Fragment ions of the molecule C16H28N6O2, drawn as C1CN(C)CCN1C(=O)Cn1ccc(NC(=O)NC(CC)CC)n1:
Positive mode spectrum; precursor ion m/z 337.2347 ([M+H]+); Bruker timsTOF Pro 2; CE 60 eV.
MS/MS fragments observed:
minor (0-5%):
95.0241 / 97.0770 / 98.0840
intermediate (5-30%):
69.0450 / 70.0651 / 79.0292 / 86.0599 / 99.0919 / 101.1082 / 111.0919
dominant (30-100%):
96.0559 / 122.0356
CCS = 181.3
